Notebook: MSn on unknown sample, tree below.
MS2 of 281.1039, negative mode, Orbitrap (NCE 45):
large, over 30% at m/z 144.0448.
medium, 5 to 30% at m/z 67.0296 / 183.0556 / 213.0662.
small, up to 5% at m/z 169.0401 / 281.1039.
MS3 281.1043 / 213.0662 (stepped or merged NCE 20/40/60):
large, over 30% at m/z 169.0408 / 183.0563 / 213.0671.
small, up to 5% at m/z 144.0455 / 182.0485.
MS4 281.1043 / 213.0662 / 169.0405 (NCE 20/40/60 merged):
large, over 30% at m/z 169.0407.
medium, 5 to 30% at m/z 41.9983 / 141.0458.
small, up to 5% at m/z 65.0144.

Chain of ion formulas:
C15H13N4O2-, minus C3H4N2 gives C12H9N2O2-, minus C2H4O gives C10H5N2O-
Precursor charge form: [M-H]-
Which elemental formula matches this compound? C15H14N4O2
What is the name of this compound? EiM08-40244
Molecular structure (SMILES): O=C(NCCn1ccnc1)c1c[nH]c(=O)c2ccccc12
